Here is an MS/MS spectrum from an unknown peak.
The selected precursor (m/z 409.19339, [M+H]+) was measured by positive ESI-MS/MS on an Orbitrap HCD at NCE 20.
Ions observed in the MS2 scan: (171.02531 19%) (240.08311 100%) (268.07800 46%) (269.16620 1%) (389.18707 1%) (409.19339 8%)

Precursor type [M+H]+; M(neutral) = 409.19339 - 1.0073 = 408.1861 Da.
Within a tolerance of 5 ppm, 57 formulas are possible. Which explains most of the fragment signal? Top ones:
C21H26F2N2O4 +0.1 ppm, 100%
C16H32N4O4S2 -0.9 ppm, 99%
C17H31ClFN4O2P +1.0 ppm, 100%
C15H28N4O9 +1.2 ppm, 98%
C17H25FN8OS +1.2 ppm, 100%
Tied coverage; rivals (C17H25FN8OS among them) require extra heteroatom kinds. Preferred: C21H26F2N2O4, +0.1 ppm, RDBE 9.
Top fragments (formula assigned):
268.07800 C13H12F2NO3+, loss of C8H15NO
240.08311 C12H12F2NO2+, loss of C9H15NO2
171.02531 C8H5F2O2+, loss of C13H22N2O2
Fragment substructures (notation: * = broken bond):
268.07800 *C(=O)C1CCCN1C(=O)c1ccccc1OC(F)F
240.08311 *C1CCCN1C(=O)c1ccccc1OC(F)F
171.02531 *C(=O)c1ccccc1OC(F)F
The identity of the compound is O=C(C1CCCN1C(=O)c1ccccc1OC(F)F)N1CC(C2CCOCC2)C1, formula C21H26F2N2O4.
